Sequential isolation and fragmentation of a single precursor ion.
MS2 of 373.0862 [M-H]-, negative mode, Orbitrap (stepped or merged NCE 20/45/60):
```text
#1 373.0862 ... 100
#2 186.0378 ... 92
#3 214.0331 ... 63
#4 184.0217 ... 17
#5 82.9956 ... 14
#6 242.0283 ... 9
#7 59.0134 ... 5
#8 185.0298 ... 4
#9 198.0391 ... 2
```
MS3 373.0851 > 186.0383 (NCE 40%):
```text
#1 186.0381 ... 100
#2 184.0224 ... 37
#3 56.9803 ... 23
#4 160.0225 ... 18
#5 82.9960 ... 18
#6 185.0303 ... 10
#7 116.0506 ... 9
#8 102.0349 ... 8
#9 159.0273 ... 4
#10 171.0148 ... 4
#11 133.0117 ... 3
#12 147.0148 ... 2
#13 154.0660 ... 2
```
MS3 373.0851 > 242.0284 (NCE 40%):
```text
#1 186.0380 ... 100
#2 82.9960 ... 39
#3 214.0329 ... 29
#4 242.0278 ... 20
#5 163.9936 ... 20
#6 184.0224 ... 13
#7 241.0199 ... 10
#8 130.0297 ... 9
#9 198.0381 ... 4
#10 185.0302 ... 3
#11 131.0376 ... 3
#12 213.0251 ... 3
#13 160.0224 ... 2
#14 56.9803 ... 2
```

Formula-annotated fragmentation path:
C18H17N2O5S- -(C5H9NO3)-> C13H8NO2S-
Best-fit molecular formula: C18H18N2O5S. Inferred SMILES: c1(C2C(C(=O)c3cccs3)=C(O)C(=O)N2CCOCCO)ccccn1.
